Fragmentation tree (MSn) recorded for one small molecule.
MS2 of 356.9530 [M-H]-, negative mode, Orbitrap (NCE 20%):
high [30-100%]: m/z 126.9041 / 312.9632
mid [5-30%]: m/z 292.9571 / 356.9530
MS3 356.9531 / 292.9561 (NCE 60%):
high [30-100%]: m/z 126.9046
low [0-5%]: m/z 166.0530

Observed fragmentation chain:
C12H7FIN2O2-, minus CHFO2 gives C11H6IN2-
Formula	C12H8FIN2O2
Smiles	O=C(O)c1ccncc1Nc1ccc(I)cc1F
